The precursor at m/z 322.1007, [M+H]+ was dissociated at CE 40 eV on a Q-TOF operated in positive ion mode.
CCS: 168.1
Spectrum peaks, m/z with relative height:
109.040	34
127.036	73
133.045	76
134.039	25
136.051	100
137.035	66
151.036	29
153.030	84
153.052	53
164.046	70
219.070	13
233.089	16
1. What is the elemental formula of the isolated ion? C15H14F2N3O3+
2. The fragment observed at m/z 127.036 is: C7H5F2+
3. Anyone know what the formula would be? C15H13F2N3O3
4. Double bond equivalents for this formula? 10
5. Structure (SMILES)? Cn1ncc(C(=O)O)c1C(=O)NC1CC1c1cccc(F)c1F
6. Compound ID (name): rac-5-{[(1R,2S)-2-(2,3-difluorophenyl)cyclopropyl]carbamoyl}-1-methyl-1H-pyrazole-4-carboxylic acid
